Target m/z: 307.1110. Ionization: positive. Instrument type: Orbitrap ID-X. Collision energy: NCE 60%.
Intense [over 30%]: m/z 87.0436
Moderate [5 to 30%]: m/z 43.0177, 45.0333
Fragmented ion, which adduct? [M+H]+
How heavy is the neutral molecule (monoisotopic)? 306.1038
Annotated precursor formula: C15H19N2O3S+
Which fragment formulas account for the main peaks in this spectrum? 87.0436 C4H7O2+; 45.0333 C2H5O+; 43.0177 C2H3O+
Identify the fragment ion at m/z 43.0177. C2H3O+
Seeing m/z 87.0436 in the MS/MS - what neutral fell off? C11H12N2OS
Proposed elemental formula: C15H18N2O3S
Anyone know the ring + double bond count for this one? 8
Functional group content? ester; thioether; benzene ring; pyrimidine
Suggested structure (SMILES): CCOC(=O)CCCSc1nc2ccccc2c(=O)n1C
